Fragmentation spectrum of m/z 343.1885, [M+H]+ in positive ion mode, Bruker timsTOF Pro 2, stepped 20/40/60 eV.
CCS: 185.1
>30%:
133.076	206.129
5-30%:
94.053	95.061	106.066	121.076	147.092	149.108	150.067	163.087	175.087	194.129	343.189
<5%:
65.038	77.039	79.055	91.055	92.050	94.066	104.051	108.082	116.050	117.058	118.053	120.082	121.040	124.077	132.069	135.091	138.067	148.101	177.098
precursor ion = C17H23N6O2+
fragments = 206.129 C11H16N3O+, 194.129 C10H16N3O+, 175.087 C10H11N2O+, 133.076 C8H9N2+, 121.076 C7H9N2+
formula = C17H22N6O2
groups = amide; lactam; pyrazole
smiles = Cc1cc(C(=O)NCC2CCC(=O)N(C)C2c2cnn(C)c2)cnn1
